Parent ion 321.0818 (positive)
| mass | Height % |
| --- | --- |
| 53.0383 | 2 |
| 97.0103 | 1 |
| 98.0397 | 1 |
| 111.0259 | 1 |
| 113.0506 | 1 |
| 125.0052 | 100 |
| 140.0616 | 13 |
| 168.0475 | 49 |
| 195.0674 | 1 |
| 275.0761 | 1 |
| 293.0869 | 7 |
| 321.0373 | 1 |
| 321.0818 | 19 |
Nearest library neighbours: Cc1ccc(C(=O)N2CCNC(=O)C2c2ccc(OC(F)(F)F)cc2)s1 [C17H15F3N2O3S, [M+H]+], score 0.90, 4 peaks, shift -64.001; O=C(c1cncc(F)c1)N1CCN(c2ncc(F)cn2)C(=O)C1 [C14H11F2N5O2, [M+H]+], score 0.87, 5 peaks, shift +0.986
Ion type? [M+H]+
What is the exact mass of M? 320.0743
Formulas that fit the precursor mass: C12H7F3N8 (-0.2 ppm), C14H19ClFO3P (+0.3 ppm), C8H12F4N4O5 (+0.4 ppm), C14H13FN4O2S (+0.6 ppm); 36 CHNOPSFCl formulas within 5 ppm
What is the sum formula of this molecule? C14H13FN4O2S
Composition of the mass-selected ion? C14H14FN4O2S+
RDBE: 10
Which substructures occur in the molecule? amide; lactam; piperazine; thiophene; pyrimidine; aryl fluoride
Give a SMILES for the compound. C(=O)(c1cc(C)cs1)N1CCN(c2ncc(F)cn2)C(=O)C1
Instrument: Orbitrap ID-X
CE: NCE 20/30/60 merged
